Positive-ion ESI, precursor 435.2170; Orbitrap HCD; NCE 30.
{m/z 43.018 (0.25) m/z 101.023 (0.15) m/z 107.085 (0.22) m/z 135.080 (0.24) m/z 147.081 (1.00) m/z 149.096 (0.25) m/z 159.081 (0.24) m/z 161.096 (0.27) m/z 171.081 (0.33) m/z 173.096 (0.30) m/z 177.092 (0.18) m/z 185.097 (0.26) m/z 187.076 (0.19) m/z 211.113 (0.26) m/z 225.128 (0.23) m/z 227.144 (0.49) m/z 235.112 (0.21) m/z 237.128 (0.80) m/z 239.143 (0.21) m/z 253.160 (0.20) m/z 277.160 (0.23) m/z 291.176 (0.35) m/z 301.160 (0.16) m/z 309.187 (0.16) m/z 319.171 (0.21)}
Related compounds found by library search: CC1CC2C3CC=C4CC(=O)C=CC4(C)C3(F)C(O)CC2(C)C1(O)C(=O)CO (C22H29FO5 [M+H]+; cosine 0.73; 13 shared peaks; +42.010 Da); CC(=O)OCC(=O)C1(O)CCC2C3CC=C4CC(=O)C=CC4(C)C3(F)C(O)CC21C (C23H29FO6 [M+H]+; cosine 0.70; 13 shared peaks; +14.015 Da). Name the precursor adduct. [M+H]+. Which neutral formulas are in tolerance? C14H29F3N6O6 (-0.8 ppm), C16H34F3N4O2PS (+1.2 ppm), C24H31FO6 (-1.7 ppm), C20H33ClF2N4S (+3.4 ppm); 76 CHNOPSFCl formulas within 5 ppm. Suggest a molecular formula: C24H31FO6. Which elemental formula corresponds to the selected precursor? C24H32FO6+. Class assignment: Pregnane steroids. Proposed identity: Dexamethasone acetate. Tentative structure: CC(=O)OCC(=O)C1(O)C(C)CC2C3CCC4=CC(=O)C=CC4(C)C3(F)C(O)CC21C.
